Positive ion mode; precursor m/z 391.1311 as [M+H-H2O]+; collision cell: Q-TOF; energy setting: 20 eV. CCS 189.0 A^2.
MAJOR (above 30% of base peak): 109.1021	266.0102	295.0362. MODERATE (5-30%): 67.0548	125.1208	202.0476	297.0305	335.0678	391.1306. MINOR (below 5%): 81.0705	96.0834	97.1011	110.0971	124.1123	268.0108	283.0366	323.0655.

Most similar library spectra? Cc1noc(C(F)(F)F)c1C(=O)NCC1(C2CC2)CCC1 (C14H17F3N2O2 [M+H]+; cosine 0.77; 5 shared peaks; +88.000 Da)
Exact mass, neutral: 408.1331
Which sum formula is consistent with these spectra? C17H23F3N2O4S
Precursor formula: C17H22F3N2O3S+
Top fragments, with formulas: 295.0362 C10H10F3N2O3S+; 266.0102 C9H7F3NO3S+; 109.1021 C8H13+
Annotation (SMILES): CC(C)C(O)C1(CNS(=O)(=O)c2ccc(C(=O)NCC(F)(F)F)cc2)CC1
